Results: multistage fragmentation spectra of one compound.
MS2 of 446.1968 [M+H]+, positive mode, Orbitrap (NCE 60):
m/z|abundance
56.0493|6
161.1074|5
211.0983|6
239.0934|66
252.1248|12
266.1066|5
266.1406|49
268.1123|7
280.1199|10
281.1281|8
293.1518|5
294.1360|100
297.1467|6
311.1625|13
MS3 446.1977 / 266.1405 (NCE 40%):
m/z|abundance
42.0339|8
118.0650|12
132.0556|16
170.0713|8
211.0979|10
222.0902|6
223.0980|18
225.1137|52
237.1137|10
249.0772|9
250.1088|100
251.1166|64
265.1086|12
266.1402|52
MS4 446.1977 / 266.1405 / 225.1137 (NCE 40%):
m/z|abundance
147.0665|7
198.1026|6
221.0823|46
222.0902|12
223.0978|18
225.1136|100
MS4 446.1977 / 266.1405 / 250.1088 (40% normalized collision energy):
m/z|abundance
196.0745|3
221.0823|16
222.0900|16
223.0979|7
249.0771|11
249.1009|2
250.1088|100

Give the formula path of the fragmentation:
C20H28N7O3S+, minus C5H12N2O3S gives C15H16N5+, minus C2H3N gives C13H13N4+
C20H28N7O3S+, minus C5H12N2O3S gives C15H16N5+, minus CH4 gives C14H12N5+
FORMULA: C20H27N7O3S
NAME: Cerdulatinib
SMILES: CCS(=O)(=O)N1CCN(c2ccc(Nc3ncc(C(N)=O)c(NC4CC4)n3)cc2)CC1
